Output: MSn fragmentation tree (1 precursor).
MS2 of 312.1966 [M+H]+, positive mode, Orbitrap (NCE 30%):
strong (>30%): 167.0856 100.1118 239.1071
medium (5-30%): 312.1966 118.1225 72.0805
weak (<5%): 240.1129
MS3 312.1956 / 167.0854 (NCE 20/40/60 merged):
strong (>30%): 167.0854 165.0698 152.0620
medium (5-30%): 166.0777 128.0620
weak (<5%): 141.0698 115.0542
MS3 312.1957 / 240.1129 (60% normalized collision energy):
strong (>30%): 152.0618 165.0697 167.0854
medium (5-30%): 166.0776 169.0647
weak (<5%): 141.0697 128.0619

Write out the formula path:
C20H26NO2+, minus C7H15NO2 gives C13H11+
C20H26NO2+, minus C4H10N gives C16H16O2+
{"formula": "C20H25NO2", "class": "Benzenoids > Benzene and substituted derivatives > Diphenylmethanes", "smiles": "CCN(CC)CCOC(=O)C(c1ccccc1)c1ccccc1", "name": "adiphenine"}
